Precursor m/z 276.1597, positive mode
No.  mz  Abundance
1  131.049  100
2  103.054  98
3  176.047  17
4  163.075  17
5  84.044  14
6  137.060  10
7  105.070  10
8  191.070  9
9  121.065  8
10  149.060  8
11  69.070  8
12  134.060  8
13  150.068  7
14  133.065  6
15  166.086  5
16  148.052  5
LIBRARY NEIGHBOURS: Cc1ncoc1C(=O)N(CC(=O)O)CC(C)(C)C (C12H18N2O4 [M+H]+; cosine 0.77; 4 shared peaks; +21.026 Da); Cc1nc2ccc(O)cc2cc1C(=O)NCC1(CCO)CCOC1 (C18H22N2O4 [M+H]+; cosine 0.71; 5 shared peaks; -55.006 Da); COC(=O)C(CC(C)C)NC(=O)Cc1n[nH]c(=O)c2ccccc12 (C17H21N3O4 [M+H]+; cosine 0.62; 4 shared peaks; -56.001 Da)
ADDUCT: [M+H]+
CANDIDATE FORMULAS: C16H21NO3 (+1.0 ppm), C9H21N7OS (-1.5 ppm), C13H22FNO4 (-3.1 ppm), C11H22ClN5O (+4.1 ppm); 6 CHNOPSFCl formulas within 5 ppm
FORMULA: C16H21NO3
FRAGMENTS: 191.070 C11H11O3+, 176.047 C10H8O3+, 163.075 C10H11O2+, 137.060 C8H9O2+, 131.049 C9H7O+, 105.070 C8H9+, 103.054 C8H7+, 84.044 C4H6NO+
RDBE: 7
GROUPS: lactam, methoxy, benzene ring
SMILES: COc1ccc(C2CNC(=O)C2)cc1OC1CCCC1
NAME: Rolipram
INSTRUMENT: Orbitrap ID-X
COLLISION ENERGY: NCE 60%
